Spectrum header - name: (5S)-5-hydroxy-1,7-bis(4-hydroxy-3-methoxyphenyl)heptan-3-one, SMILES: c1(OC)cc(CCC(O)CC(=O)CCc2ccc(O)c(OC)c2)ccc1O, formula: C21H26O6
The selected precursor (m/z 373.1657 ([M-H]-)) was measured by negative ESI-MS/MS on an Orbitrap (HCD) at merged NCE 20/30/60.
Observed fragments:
faint [<5%]: 135.045	163.040	164.048 | moderate [5-30%]: 41.003	43.019	57.034	121.029	165.056	193.087	373.164 | intense [>30%]: 179.071
